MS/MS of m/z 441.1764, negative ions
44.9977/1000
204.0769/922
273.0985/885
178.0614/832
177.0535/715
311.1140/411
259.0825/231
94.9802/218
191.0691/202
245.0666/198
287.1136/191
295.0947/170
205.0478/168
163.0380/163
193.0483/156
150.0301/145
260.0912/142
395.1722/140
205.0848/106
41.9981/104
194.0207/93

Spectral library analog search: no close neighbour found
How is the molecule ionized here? [M+HCOO]-
Monoisotopic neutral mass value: 396.1798
Identify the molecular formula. C21H24N4O4
Which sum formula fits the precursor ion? C22H25N4O6-
MS2 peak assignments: 311.1140 C16H15N4O3-; 287.1136 C14H15N4O3-; 273.0985 C13H13N4O3-; 259.0825 C12H11N4O3-; 245.0666 C11H9N4O3-; 204.0769 C10H10N3O2-; 178.0614 C8H8N3O2-; 177.0535 C8H7N3O2-
Fingerprint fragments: 41.9981 = cyanate
Substructures: amide, benzene ring, pyrimidine
Structural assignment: Cn1c(=O)c2cc(C(=O)NCc3ccccc3)n(CC3CCCO3)c2n(C)c1=O
Instrument: Orbitrap ID-X
Energy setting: NCE 60%
